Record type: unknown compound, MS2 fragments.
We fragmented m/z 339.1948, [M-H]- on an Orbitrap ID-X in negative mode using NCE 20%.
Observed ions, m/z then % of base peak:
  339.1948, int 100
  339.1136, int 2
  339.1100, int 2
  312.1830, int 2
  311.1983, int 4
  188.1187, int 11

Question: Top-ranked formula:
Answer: C18H24N6O
Question: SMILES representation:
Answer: CCC(C)n1ncc2c(C(=O)Nc3c(C)nn(C)c3C)cc(C)nc21
